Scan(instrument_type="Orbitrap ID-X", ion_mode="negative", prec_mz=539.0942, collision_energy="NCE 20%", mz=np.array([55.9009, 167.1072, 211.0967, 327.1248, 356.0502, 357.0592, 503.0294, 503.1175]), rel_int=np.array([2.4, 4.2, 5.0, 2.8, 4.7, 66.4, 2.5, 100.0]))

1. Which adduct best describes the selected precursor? [M+Cl]-
2. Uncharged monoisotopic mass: 504.1268
3. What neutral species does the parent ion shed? ClH (hydrogen chloride) to 503.1175
4. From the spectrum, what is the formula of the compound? C24H24O12
5. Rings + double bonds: 13
6. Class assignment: Flavonoid glycosides
7. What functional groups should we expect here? ester, phenol, alcohol, methoxy, glycoside, benzene ring
8. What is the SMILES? COc1cc(O)c2c(=O)c(OC3OC(C)C(O)C(O)C3O)c(-c3ccc(O)cc3)oc2c1OC(C)=O
